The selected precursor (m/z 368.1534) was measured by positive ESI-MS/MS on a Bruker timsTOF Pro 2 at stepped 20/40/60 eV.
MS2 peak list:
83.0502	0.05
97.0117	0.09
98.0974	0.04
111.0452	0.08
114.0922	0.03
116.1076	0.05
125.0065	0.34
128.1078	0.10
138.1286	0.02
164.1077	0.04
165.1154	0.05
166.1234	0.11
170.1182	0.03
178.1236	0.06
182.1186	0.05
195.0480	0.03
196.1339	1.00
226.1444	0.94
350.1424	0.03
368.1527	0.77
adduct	[M+H]+
formula	C18H25NO5S
smiles	O=C(N1CCCC(CO)C1)C1(S(=O)(=O)c2ccccc2)CCOCC1
